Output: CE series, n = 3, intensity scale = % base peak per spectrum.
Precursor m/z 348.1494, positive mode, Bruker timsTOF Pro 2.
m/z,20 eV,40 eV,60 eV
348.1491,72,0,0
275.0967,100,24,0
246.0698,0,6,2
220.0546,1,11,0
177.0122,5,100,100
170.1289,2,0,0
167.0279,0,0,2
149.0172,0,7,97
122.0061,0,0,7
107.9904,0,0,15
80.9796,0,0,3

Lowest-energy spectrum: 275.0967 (C13H15N4OS+) on top. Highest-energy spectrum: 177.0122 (C8H5N2OS+) on top.
What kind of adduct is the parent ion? [M+H]+. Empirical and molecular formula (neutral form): C16H21N5O2S. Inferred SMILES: Cc1nsc2ncc(C(=O)N3CCN(CC(=O)N(C)C)CC3)cc12.
